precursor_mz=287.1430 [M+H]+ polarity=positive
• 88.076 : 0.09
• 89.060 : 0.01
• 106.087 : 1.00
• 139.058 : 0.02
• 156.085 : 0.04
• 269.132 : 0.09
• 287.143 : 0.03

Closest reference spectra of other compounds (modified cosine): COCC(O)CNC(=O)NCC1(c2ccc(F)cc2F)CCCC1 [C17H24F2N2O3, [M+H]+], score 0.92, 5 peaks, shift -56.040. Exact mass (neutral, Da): 286.1351. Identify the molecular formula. C13H22N2O3S. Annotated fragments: 269.132 C13H21N2O2S+; 156.085 C8H14NS+; 106.087 C4H12NO2+; 88.076 C4H10NO+. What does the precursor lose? H2O (water) to 269.132. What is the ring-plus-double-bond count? 4. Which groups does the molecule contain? alcohol, urea, thiophene. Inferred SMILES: C(=O)(NCC(C)Cc1cccs1)NC(C)(CO)CO. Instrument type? Bruker timsTOF Pro 2. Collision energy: 20 eV. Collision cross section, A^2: 163.9.
